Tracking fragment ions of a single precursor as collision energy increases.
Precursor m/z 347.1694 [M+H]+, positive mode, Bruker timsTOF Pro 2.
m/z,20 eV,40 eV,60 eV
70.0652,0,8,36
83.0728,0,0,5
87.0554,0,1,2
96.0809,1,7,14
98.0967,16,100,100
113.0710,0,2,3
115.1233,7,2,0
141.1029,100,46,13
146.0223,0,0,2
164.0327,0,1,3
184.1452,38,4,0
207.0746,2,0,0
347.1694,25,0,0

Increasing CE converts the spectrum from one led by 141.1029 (C7H13N2O+) to one led by 98.0967 (C6H12N+).
FORMULA	C15H21F3N4O2
SMILES	CN1CCC(NC(=O)NCCOc2ccc(C(F)(F)F)cn2)CC1
